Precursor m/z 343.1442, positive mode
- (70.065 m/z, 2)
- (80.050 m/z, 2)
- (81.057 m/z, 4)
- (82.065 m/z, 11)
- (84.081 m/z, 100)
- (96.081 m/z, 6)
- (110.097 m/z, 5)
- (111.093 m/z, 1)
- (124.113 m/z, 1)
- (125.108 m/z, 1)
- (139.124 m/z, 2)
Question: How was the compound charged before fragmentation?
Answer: [M+H]+
Question: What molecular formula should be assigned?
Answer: C14H22N4O4S
Question: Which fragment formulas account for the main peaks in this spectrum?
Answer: 110.097 C7H12N+, 96.081 C6H10N+, 84.081 C5H10N+, 82.065 C5H8N+, 81.057 C5H7N+
Question: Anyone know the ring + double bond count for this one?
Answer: 6
Question: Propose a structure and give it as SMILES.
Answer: CC1CN2CCCC2CN1S(=O)(=O)c1cn(C)c(=O)n(C)c1=O
Question: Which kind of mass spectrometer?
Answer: Bruker timsTOF Pro 2
Question: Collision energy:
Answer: 60 eV
Question: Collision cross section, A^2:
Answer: 174.8
